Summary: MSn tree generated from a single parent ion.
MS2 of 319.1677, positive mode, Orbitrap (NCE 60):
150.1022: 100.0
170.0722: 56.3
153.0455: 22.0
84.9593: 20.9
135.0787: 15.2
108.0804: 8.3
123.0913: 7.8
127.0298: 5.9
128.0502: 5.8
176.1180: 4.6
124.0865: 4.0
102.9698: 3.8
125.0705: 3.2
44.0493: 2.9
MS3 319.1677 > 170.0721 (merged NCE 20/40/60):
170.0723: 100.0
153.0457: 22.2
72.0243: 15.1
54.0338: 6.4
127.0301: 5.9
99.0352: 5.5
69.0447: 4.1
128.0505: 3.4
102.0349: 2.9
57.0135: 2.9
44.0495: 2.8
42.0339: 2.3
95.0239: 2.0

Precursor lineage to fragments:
C15H20FN6O+ -(C8H11N3)-> C7H9FN3O+
Determine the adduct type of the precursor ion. [M+H]+
Deduce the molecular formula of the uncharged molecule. C15H19FN6O
Deduced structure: CCc1cnc(N2CCN(c3nc(C)c(F)c(=O)[nH]3)CC2)nc1
